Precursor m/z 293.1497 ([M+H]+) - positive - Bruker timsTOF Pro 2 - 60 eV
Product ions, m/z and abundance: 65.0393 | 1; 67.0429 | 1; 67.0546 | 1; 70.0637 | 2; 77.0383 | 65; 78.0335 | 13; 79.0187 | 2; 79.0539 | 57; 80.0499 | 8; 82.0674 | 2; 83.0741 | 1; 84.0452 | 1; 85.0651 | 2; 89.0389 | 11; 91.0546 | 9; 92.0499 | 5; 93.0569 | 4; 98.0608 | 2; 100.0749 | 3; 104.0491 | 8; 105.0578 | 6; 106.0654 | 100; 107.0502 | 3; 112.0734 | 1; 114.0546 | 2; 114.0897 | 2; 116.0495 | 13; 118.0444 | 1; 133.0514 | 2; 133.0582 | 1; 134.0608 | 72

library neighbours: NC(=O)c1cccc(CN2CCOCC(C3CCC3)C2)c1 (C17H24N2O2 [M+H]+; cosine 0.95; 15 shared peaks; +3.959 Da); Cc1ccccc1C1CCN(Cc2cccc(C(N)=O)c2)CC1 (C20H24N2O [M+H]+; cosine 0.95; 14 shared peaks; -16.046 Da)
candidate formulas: C15H20N2O4 (+0.4 ppm), C15H26ClFS (-1.2 ppm), C12H21FN2O5 (-3.5 ppm), C18H19F3 (-5.0 ppm), C14H25ClO4 (-5.9 ppm); 23 CHNOPSFCl formulas within 10 ppm
formula: C15H20N2O4
fragments: 134.0608 C8H8NO+, 116.0495 C8H6N+, 106.0654 C7H8N+, 79.0539 C6H7+, 77.0383 C6H5+
groups: carboxylic acid; amide; methoxy; tertiary amine; benzene ring; pyrrolidine
smiles: COCC1(C(=O)O)CCCN1Cc1cccc(C(N)=O)c1
